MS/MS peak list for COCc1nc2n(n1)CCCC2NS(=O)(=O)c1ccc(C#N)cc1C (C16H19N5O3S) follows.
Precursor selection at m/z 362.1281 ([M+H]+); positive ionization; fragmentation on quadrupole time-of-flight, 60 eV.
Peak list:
68.0498(19)(C4H6N+) 82.0406(9)(C3H4N3+) 83.0481(43) 89.0393(6)(C7H5+) 96.0558(17)(C4H6N3+) 97.0639(11) 116.0502(15)(C8H6N+) 121.0515(11)(C5H5N4+) 122.0718(8)(C6H8N3+) 136.0877(18)(C7H10N3+) 149.0830(37)(C7H9N4+) 150.0908(100)
Ion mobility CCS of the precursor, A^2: 186.7
